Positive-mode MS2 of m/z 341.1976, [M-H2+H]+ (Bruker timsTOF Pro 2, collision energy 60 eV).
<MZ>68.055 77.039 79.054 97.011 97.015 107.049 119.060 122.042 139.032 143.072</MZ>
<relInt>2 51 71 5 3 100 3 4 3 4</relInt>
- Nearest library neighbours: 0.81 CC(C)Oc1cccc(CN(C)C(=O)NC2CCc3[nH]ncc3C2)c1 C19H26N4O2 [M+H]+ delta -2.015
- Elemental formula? C19H26N4O2
- Which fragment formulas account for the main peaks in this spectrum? 143.072 C10H9N+, 107.049 C7H7O+, 79.054 C6H7+, 77.039 C6H5+
- Which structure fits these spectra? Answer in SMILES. C1CCC(Oc2ccccc2CN2CC(OC)C(c3c[nH]nn3)C2)C1
- Compound: 4-[(3S,4S)-1-{[2-(cyclopentyloxy)phenyl]methyl}-4-methoxypyrrolidin-3-yl]-1H-1,2,3-triazole
